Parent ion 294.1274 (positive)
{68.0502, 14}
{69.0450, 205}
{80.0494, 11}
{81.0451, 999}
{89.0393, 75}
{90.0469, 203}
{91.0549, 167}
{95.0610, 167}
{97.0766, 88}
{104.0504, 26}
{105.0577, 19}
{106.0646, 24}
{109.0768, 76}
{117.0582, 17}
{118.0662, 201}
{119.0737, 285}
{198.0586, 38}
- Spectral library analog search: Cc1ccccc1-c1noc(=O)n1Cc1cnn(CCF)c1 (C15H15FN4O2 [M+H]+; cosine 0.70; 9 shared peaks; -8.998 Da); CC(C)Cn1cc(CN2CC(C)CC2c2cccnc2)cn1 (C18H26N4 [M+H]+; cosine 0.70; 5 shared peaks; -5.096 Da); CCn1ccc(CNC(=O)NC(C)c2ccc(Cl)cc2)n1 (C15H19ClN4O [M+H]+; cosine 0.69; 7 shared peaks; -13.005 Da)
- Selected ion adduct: [M+H]+
- Neutral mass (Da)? 293.1198
- Formulas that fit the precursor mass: C8H18F3N3O5 (+0.9 ppm), C14H19N3O2S (+1.1 ppm), C9H14F3N7O (-3.6 ppm), C12H24NO3PS (-4.5 ppm), C10H19N3O7 (-7.4 ppm); 28 CHNOPSFCl formulas within 10 ppm
- Anyone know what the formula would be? C14H19N3O2S
- Compound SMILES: CCn1nccc1CNc1ccc(C)c(S(C)(=O)=O)c1
- Instrument: Bruker timsTOF Pro 2
- Which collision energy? 60 eV
- Collision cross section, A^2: 164.3
